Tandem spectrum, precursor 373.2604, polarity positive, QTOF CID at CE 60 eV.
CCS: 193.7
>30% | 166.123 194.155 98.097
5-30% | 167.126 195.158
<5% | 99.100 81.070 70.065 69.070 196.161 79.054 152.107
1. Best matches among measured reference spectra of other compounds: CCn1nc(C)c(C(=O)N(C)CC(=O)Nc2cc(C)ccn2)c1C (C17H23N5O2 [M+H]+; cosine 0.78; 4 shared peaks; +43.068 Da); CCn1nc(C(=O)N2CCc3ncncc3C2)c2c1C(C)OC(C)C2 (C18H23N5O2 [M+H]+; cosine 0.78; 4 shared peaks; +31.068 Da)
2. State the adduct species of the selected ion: [M+H]+
3. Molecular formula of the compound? C21H32N4O2
4. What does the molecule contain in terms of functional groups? amide; piperidine; pyrazole
5. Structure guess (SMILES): O=C(CC1CCC1)Nc1cnn(CC2CCCCN2C(=O)CC2CCC2)c1
